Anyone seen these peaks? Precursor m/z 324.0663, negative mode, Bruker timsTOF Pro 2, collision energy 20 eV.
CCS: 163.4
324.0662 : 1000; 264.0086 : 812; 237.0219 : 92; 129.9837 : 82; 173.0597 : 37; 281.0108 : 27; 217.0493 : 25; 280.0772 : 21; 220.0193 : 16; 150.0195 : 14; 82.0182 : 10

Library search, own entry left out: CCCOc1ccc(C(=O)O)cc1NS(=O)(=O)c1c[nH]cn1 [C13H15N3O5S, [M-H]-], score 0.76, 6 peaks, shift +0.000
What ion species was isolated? [M-H]-
From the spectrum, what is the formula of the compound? C13H15N3O5S
Precursor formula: C13H14N3O5S-
Anyone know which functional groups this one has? carboxylic acid; aniline nitrogen; sulfonamide; benzene ring; imidazole
Record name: 3-(1H-imidazole-2-sulfonamido)-4-propoxybenzoic acid
Assigned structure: CCCOc1ccc(C(=O)O)cc1NS(=O)(=O)c1ncc[nH]1
